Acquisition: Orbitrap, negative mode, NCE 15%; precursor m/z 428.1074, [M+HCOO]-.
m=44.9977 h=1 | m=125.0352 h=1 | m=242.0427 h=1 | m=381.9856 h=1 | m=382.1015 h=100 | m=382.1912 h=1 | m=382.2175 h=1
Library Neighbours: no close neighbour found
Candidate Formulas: C17H16F3N3O4 (-0.2 ppm), C10H23ClFN3O9 (-3.9 ppm), C12H25ClF2NO6P (+4.1 ppm); 75 CHNOPSFCl formulas within 5 ppm
Formula: C17H16F3N3O4
Fragments: 382.1015 C17H15F3N3O4-
Rdbe: 10
Smiles: COC(=O)c1cnn(CC(=O)NC2(c3ccc(OC(F)(F)F)cc3)CC2)c1
